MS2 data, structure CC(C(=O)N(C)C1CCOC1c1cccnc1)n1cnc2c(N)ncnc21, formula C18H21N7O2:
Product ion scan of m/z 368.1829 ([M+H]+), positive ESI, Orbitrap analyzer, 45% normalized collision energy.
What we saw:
mass      Abund     Annotation
68.0492   4         C4H6N+
70.0649   6         C4H8N+
86.0598   3         C4H8NO+
92.0492   6         C6H6N+
106.0285  4         C6H4NO+
120.0805  11        C8H10N+
130.0649  4         C9H8N+
136.0616  14        C5H6N5+
148.0755  40        C9H10NO+
149.0707  3         C8H9N2O+
161.1071  19        C10H13N2+
162.0772  100       C7H8N5+
177.1023  5         C10H13N2O+
179.1179  5         C10H15N2O+
190.0723  4         C8H8N5O+
205.1336  5         C12H17N2O+
